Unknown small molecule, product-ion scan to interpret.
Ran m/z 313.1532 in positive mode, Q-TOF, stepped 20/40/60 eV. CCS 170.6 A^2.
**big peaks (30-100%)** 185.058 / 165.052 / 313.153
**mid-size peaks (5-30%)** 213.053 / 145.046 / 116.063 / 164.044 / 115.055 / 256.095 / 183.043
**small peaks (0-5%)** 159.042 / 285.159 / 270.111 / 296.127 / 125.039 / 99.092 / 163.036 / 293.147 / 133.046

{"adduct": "[M+H]+", "neutral_mass": "312.1449", "fragments": "256.095 C13H13F3NO+, 213.053 C11H8F3O+, 185.058 C10H8F3+, 183.043 C10H6F3+, 159.042 C8H6F3+", "formula": "C16H19F3N2O", "groups": "amide, secondary amine, benzene ring, piperazine, trifluoromethyl", "name": "3-methyl-1-{1-[3-(trifluoromethyl)phenyl]cyclopropanecarbonyl}piperazine", "smiles": "CC1CN(C(=O)C2(c3cccc(C(F)(F)F)c3)CC2)CCN1"}
